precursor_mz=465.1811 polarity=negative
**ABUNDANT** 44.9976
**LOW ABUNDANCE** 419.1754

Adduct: [M+HCOO]-
Neutral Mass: 420.1831
Formula: C20H28N4O4S
Rdbe: 9
Smiles: COc1ccccc1CNC(=O)C1CCN(S(=O)(=O)c2cn(C(C)C)cn2)CC1
Name: N-[(2-METHOXYPHENYL)METHYL]-1-{[1-(PROPAN-2-YL)-1H-IMIDAZOL-4-YL]SULFONYL}PIPERIDINE-4-CARBOXAMIDE
Instrument: Orbitrap ID-X
Collision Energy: 20% (normalized)
